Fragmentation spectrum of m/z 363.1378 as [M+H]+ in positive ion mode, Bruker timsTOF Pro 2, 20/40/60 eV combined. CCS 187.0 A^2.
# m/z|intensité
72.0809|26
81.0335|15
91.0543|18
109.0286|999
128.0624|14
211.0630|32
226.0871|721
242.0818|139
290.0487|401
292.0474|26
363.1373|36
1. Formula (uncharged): C18H22N2O4S
2. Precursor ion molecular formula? C18H23N2O4S+
3. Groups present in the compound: amide, sulfonamide, benzene ring, furan
4. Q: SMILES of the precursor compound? CCN(CC)S(=O)(=O)c1ccc2c(c1)CCN2C(=O)c1occc1C
